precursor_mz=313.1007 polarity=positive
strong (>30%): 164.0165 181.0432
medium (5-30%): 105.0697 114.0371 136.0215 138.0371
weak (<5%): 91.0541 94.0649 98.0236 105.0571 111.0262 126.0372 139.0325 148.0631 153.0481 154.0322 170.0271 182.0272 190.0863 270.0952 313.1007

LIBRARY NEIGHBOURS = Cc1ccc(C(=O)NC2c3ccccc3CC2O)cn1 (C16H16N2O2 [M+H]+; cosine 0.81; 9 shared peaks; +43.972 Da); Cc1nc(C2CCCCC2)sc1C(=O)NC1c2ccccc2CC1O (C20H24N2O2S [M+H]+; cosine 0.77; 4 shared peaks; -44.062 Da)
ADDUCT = [M+H]+
CANDIDATE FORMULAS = C17H16N2O2S (+0.6 ppm), C10H16N8S2 (-1.6 ppm), C14H20ClF3S (+2.5 ppm), C8H17ClN6O5 (-4.7 ppm), C15H21O3PS (-4.7 ppm); 28 CHNOPSFCl formulas within 5 ppm
FORMULA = C17H16N2O2S
FRAGMENTS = 181.0432 C8H9N2OS+; 164.0165 C8H6NOS+; 153.0481 C7H9N2S+; 138.0371 C7H8NS+; 136.0215 C7H6NS+; 105.0697 C8H9+
DIAGNOSTIC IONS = 91.0541 = benzyl/tropylium
SMILES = Cc1ccc(CC(=O)Nc2cc(-c3ccc(C)s3)no2)cc1
NAME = 2-(4-METHYLPHENYL)-N-[3-(5-METHYLTHIOPHEN-2-YL)-1,2-OXAZOL-5-YL]ACETAMIDE
INSTRUMENT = Orbitrap ID-X
COLLISION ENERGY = 30% (normalized)
